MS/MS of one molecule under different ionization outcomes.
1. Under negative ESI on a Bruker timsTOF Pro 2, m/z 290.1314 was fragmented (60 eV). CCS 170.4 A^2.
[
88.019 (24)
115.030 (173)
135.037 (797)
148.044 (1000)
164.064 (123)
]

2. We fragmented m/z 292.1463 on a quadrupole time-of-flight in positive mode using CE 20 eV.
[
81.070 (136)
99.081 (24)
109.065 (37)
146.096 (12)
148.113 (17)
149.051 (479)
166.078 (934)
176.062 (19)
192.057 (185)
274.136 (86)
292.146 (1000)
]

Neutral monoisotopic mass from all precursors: 291.1387 from 290.1314 as [M-H]-, 291.1390 from 292.1463 as [M+H]+.
Q: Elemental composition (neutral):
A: C15H18FN3O2
Q: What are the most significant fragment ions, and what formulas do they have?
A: from the [M+H]+ precursor, 274.136 C15H17FN3O+, 192.057 C9H7FN3O+, 166.078 C8H9FN3+, 149.051 C8H6FN2+, 81.070 C6H9+
Q: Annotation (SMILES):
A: CC(O)(C(=O)NCc1nc2cc(F)ccc2[nH]1)C1CCC1
